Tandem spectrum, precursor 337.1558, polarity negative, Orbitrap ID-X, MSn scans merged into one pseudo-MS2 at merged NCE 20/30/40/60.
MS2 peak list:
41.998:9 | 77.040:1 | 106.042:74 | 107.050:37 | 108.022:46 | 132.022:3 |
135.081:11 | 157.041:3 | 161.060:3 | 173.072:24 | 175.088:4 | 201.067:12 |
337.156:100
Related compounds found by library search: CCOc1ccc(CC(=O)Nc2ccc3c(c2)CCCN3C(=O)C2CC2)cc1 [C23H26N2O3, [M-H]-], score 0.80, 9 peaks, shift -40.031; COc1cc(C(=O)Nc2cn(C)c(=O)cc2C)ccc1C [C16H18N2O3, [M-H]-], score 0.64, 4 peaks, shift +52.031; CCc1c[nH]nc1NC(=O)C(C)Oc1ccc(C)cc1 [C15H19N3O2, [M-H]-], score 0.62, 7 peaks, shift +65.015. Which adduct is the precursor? [M-H]-. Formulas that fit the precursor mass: C20H22N2O3 (+0.1 ppm), C10H20F2N8O3 (+1.3 ppm), C17H23FN2O4 (-3.3 ppm), C15H22F4N2O2 (+3.9 ppm); 22 CHNOPSFCl formulas within 5 ppm. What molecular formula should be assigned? C20H22N2O3. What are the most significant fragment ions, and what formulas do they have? 201.067 C11H9N2O2-, 173.072 C10H9N2O-, 135.081 C9H11O-, 107.050 C7H7O-, 106.042 C7H6O-. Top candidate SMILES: CCOc1ccc(CC(=O)Nc2cccc(N3CCCC3=O)c2)cc1.
